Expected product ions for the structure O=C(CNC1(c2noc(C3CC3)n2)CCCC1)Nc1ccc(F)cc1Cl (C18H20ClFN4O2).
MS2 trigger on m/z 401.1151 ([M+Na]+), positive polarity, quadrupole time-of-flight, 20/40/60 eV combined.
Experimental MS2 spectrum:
67.054 0.03 C5H7+
96.081 0.64 C6H10N+
269.085 0.37 C13H15ClFN2O+
291.067 0.58 C13H14ClFN2NaO+
292.075 0.05
401.116 1.00 C18H20ClFN4NaO2+
CCS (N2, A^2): 199.4
